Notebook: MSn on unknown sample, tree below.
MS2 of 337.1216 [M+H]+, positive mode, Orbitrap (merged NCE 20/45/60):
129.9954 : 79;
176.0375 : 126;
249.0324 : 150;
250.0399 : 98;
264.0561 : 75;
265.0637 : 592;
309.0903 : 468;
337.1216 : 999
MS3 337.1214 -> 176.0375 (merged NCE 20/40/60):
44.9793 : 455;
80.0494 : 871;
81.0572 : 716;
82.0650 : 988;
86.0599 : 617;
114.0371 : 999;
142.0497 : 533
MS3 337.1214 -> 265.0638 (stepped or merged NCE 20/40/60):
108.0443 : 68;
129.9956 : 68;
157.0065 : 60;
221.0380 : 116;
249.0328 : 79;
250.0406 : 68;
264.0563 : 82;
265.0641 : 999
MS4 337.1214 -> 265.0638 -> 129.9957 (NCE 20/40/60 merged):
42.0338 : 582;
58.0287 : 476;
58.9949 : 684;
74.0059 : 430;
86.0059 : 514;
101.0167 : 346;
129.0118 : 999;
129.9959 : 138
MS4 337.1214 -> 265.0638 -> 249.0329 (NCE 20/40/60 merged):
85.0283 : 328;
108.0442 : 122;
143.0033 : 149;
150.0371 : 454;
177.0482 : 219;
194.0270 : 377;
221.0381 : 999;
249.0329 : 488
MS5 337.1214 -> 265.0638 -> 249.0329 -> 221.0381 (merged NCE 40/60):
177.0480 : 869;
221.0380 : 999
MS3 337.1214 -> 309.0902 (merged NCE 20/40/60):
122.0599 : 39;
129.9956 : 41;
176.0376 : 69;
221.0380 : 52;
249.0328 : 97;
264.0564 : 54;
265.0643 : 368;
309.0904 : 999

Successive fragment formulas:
C16H21N2O4S+ -(C4H8O)-> C12H13N2O3S+ -(CH4)-> C11H9N2O3S+ -(CO)-> C10H9N2O2S+
C16H21N2O4S+ -(C2H4)-> C14H17N2O4S+
Q: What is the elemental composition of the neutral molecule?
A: C16H20N2O4S
Q: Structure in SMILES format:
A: CCOC(=O)c1sc(=Nc2ccc(OC)cc2)n(CCO)c1C
